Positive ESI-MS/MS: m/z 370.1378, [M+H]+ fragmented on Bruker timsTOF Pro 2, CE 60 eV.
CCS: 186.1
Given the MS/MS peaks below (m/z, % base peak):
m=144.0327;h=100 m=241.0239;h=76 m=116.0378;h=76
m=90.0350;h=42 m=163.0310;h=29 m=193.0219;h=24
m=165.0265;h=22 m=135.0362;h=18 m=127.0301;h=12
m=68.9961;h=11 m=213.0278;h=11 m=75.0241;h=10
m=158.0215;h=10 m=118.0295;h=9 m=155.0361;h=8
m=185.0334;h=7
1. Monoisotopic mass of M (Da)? 369.1300
2. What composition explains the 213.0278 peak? C9H4F3N2O+
3. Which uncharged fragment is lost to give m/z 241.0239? C7H15NO
4. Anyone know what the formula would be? C17H18F3N3O3
5. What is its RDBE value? 9
6. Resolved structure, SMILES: CC1(CNC(=O)c2cccc(-c3noc(C(F)(F)F)n3)c2)CCOCC1
